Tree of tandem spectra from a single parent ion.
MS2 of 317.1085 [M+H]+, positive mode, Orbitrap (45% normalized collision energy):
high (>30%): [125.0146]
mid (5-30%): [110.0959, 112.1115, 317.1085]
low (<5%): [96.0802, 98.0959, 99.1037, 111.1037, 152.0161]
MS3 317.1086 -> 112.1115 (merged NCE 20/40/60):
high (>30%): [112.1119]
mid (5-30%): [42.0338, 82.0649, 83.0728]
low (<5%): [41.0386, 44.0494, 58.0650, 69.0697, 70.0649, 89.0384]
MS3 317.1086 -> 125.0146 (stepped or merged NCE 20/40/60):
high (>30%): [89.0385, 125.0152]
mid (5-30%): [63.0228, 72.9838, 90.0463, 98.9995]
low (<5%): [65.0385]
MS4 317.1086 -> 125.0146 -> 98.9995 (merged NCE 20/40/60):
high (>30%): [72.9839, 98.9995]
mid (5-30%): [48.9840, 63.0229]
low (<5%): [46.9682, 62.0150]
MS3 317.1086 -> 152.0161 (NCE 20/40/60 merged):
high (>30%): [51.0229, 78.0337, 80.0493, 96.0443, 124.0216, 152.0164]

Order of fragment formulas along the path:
C14H22ClN2O2S+ -(C7H8ClNO2S)-> C7H14N+
C14H22ClN2O2S+ -(C7H16N2O2S)-> C7H6Cl+ -(C2H2)-> C5H4Cl+
C14H22ClN2O2S+ -(C7H16ClNO)-> C7H6NOS+
Which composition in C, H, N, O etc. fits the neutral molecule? C14H21ClN2O2S. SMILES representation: N1(C)CCC(CNS(=O)(=O)Cc2ccccc2Cl)CC1.
